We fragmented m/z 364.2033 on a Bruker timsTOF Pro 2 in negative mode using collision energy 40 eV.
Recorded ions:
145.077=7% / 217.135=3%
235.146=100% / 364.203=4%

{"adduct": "[M-H]-", "candidate_formulas": "C22H27N3O2 (+0.7 ppm), C17H30F3N3S (-1.9 ppm), C17H28ClN7 (+3.0 ppm), C17H27F4N3O (+4.2 ppm); 33 CHNOPSFCl formulas within 10 ppm", "formula": "C22H27N3O2", "smiles": "O=C(CNC(=O)C12CC3CC(CC(C3)C1)C2)NCc1cc2ccccc2[nH]1", "name": "2-[(adamantan-1-yl)formamido]-N-[(1H-indol-2-yl)methyl]acetamide"}
